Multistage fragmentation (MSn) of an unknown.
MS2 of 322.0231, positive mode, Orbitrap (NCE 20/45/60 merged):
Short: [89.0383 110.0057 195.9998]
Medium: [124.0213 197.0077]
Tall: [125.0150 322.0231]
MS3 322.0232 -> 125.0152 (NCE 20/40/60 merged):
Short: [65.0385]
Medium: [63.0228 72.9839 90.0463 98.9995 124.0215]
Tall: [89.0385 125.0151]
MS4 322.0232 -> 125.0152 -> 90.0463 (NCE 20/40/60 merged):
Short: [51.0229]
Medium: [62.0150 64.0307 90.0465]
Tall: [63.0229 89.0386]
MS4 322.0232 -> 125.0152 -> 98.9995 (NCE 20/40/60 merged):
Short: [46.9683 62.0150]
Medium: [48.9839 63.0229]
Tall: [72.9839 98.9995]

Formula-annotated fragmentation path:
C14H13ClN3S2+ -(C7H7N3S2)-> C7H6Cl+ -(Cl)-> C7H6+
C14H13ClN3S2+ -(C7H7N3S2)-> C7H6Cl+ -(C2H2)-> C5H4Cl+
adduct: [M+H]+
formula: C14H12ClN3S2
smiles: Cn1c(SCc2ccccc2Cl)nnc1-c1cccs1
